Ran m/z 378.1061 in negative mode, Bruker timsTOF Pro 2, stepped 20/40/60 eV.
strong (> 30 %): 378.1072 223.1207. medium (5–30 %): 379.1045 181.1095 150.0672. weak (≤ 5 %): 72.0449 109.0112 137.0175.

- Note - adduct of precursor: [M-H]-
- Which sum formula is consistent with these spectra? C16H21N5O2S2
- Annotated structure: CC(=O)N(C)C1CCN(C(=O)Nc2nc(-c3sccc3C)ns2)CC1
